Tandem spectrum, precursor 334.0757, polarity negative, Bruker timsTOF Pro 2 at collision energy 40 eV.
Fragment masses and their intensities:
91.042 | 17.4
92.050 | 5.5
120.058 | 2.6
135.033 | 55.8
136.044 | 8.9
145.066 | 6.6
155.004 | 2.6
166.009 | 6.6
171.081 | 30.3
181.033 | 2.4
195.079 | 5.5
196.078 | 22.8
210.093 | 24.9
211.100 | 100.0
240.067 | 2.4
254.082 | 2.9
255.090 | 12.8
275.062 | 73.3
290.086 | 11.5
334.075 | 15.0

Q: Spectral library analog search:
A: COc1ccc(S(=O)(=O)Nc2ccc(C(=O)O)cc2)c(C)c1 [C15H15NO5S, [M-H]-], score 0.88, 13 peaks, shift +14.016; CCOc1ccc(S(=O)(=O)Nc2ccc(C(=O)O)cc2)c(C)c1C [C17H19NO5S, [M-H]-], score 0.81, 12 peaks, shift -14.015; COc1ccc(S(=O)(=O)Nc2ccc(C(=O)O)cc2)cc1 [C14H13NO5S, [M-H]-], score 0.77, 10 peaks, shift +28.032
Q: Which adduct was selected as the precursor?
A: [M-H]-
Q: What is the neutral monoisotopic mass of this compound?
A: 335.0827
Q: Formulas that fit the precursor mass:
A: C10H16F3NO8 (+0.5 ppm), C16H17NO5S (+0.7 ppm), C9H14F5N5OS (-2.8 ppm), C17H10FN5O2 (+3.4 ppm), C17H18FNOS2 (+4.8 ppm); 78 CHNOPSFCl formulas within 10 ppm
Q: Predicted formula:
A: C16H17NO5S
Q: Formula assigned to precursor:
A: C16H16NO5S-
Q: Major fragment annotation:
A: 290.086 C15H16NO3S-, 275.062 C14H13NO3S-, 166.009 C8H6O2S-, 135.033 C7H5NO2-, 92.050 C6H6N-, 91.042 C6H5N-
Q: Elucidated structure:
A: COc1cc(C)c(S(=O)(=O)Nc2ccc(C(=O)O)cc2)c(C)c1
